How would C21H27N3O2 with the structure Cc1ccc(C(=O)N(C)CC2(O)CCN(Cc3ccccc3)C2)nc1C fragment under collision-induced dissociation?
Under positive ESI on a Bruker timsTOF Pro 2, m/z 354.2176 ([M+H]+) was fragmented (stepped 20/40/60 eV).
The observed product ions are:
>30%: 91.0545 [C7H7+] 172.1128 [C12H14N+] 354.2180 [C21H28N3O2+] | 5-30%: 106.0655 [C7H8N+] 160.1129 [C11H14N+] 203.1549 [C13H19N2+] 336.2074 [C21H26N3O+] | <5%: 77.0388 [C6H5+] 79.0544 [C6H7+] 134.0606 [C8H8NO+] 136.0761 [C8H10NO+]
CCS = 186.1
